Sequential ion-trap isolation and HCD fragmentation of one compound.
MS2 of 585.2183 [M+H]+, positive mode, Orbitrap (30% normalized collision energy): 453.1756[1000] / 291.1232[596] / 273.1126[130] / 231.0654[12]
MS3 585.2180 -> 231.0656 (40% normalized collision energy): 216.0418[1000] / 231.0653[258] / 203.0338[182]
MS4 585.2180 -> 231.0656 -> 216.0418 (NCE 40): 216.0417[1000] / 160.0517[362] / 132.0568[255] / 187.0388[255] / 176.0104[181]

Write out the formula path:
C27H37O14+ -(C14H26O10)-> C13H11O4+ -(CH3)-> C12H8O4+
Q: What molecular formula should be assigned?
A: C27H36O14
Q: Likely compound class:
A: Benzopyrans
Q: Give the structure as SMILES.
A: OC1C(COC2OCC(O)(CO)C2O)OC(OC(C)(C)C2Cc3c(cc4oc(C)cc(=O)c4c3OC)O2)C(O)C1O
